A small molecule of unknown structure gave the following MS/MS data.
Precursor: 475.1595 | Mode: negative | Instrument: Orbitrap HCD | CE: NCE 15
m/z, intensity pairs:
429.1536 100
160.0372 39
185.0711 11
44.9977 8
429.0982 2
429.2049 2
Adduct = [M+HCOO]-
Neutral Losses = CH2O2 (formic acid from the adduct) to 429.1536
Formula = C22H21F3N4O2
Smiles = Cc1ccc(-c2ccc(=O)n(CCCNC(=O)Nc3cccc(C(F)(F)F)c3)n2)cc1
